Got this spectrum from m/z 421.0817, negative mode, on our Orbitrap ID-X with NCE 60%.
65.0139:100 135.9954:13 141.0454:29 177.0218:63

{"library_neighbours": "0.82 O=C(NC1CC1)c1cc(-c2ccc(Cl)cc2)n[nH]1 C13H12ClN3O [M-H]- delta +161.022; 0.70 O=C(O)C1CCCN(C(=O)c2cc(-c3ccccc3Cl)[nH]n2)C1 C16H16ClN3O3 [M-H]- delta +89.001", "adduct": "[M+Cl]-", "neutral_mass": "386.1121", "formula": "C17H18ClF3N4O", "fragments": "141.0454 C9H5N2-, 65.0139 C3HN2-", "smiles": "c1c(-c2ccccc2Cl)n[nH]c1C(=O)NCC1CCN(CC(F)(F)F)C1"}
